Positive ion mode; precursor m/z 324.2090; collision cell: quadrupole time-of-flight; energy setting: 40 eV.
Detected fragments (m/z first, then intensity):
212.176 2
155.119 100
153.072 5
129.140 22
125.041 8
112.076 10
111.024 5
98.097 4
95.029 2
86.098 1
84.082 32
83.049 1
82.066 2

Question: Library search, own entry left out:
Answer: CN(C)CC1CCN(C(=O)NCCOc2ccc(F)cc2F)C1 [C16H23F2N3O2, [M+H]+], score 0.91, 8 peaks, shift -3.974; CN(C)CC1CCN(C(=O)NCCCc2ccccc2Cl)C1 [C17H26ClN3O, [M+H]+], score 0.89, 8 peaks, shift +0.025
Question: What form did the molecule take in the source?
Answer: [M+H]+
Question: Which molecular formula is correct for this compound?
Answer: C17H26FN3O2
Question: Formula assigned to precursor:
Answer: C17H27FN3O2+
Question: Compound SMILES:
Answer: CC(COc1ccc(F)cc1)NC(=O)N1CCC(CN(C)C)C1
Question: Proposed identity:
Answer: 3-[(dimethylamino)methyl]-N-[1-(4-fluorophenoxy)propan-2-yl]pyrrolidine-1-carboxamide
